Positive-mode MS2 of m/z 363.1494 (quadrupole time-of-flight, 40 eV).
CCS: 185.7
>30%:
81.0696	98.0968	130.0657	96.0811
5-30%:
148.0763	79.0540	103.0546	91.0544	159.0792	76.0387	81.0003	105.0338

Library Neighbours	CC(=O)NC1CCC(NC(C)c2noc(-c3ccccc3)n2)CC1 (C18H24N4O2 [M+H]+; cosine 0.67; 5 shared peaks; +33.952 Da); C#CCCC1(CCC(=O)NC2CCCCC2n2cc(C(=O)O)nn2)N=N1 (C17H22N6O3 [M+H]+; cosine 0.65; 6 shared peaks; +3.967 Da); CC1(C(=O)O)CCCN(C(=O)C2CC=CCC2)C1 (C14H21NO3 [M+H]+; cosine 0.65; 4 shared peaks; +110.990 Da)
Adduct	[M+H]+
Neutral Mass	362.1413
Candidate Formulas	C14H23FN4O4S (-0.8 ppm), C17H22N4O3S (+2.4 ppm), C12H29Cl2N4O2P (+4.4 ppm); 93 CHNOPSFCl formulas within 10 ppm
Formula	C17H22N4O3S
Fragments	98.0968 C6H12N+; 96.0811 C6H10N+; 81.0696 C6H9+; 81.0003 CH5O2S+; 79.0540 C6H7+
Smiles	O=S(C)(=O)C1CCCCC1NC(=O)Cn1cc(-c2ccccc2)nn1
